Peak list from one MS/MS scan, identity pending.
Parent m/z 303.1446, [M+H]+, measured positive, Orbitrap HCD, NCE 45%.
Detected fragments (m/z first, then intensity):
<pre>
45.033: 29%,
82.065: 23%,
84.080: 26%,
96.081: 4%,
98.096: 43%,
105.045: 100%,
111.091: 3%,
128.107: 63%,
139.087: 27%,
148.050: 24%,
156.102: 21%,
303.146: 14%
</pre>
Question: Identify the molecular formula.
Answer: C15H18N4O3
Question: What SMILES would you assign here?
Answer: COCC(=O)N1CCCCC1c1nc(-c2cccnc2)no1
Question: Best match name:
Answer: 2-METHOXY-1-{2-[3-(PYRIDIN-3-YL)-1,2,4-OXADIAZOL-5-YL]PIPERIDIN-1-YL}ETHAN-1-ONE
